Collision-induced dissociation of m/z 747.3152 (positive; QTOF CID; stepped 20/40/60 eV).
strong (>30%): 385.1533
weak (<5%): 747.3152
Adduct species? [2M+Na]+. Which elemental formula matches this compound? C22H22N2O3. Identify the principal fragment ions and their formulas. 385.1533 C22H22N2NaO3+.
